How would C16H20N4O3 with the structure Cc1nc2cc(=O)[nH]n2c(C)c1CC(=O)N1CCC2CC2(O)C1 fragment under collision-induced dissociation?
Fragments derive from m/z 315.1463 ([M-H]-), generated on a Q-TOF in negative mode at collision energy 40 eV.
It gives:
**above 30% of base peak** 120.0457 121.0781 147.0569 174.0666 176.0845 202.0613
**5-30%** 145.0758 146.0696 148.0889 158.0714 162.0660 175.0511
Collision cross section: 174.7
